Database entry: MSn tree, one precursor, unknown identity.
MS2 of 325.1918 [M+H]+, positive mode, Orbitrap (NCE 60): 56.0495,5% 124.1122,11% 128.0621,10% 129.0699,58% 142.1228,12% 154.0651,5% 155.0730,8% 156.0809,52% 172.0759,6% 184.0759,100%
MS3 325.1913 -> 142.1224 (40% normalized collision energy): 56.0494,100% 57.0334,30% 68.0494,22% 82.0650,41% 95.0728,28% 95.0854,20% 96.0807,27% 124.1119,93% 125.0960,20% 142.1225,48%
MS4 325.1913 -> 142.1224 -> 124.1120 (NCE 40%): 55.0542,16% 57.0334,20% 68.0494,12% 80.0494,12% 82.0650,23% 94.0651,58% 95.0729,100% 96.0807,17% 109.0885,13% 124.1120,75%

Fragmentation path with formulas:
C20H25N2O2+ -(C12H9NO)-> C8H16NO+ -(H2O)-> C8H14N+
Formula	C20H24N2O2
Smiles	CCC1(CO)CCN(C(=O)c2cncc(-c3ccccc3)c2)CC1
Name	[4-ethyl-1-(5-phenylpyridine-3-carbonyl)piperidin-4-yl]methanol
